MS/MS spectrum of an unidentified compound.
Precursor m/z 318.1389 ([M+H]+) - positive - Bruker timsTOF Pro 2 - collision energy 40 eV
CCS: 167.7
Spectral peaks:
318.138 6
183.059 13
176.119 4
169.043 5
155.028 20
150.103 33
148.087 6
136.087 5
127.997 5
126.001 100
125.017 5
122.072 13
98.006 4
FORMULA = C15H19N5OS
SMILES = Cc1ccc(N2CCCN(C(=O)c3csc(C)n3)CC2)nn1
NAME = 1-(2-methyl-1,3-thiazole-4-carbonyl)-4-(6-methylpyridazin-3-yl)-1,4-diazepane
